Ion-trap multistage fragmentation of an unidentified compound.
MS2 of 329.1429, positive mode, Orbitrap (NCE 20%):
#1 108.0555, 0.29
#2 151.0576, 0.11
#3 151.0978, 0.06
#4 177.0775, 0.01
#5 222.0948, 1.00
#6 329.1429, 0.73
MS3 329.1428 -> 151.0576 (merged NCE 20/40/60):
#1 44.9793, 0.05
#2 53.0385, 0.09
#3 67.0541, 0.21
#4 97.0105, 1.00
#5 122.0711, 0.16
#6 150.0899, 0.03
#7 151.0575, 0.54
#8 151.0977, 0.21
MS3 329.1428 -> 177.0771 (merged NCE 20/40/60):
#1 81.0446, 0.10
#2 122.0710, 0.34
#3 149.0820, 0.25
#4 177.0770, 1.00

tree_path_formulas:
C17H21N4OS+ -(C8H10N4O)-> C9H11S+
C17H21N4OS+ -(C9H12S)-> C8H9N4O+
1. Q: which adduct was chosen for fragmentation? [M+H]+
2. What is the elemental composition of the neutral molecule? C17H20N4OS
3. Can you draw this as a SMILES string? O=C(NCCn1ccn2nccc12)C1(c2cccs2)CCCC1
